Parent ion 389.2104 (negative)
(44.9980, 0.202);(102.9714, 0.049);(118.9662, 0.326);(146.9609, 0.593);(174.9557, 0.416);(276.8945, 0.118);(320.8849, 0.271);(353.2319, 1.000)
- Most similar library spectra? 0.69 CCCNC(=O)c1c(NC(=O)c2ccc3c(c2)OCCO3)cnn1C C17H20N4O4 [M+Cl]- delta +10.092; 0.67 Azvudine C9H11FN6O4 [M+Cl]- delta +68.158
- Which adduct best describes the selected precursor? [M+Cl]-
- Identify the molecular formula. C20H34O5
- Library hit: (Z)-7-[(1R,3R,5S)-3,5-dihydroxy-2-[(E,3S)-3-hydroxyoct-1-enyl]cyclopentyl]hept-5-enoic acid
- Suggested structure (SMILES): C1(O)CC(O)C(CC=CCCCC(=O)O)C1C=CC(O)CCCCC
- Taxonomic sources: Larix sibirica, Homo sapiens, Allium sativum, among others
- MS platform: Orbitrap ID-X, MSn scans merged into one pseudo-MS2
- Energy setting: merged NCE 15/20/40/60
